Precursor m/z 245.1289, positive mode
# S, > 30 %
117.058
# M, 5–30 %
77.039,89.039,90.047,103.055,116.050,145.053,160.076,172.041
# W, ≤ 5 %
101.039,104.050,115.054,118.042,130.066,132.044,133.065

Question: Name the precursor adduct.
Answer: [M+H]+
Question: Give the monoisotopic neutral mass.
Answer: 244.1212
Question: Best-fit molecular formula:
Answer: C14H16N2O2
Question: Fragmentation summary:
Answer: 145.053 C9H7NO+; 117.058 C8H7N+; 77.039 C6H5+
Question: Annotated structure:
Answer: COc1ccc2nc(O)c(CNC3CC3)cc2c1
Question: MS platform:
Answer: Bruker timsTOF Pro 2
Question: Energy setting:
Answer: 60 eV
Question: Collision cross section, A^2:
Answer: 155.1
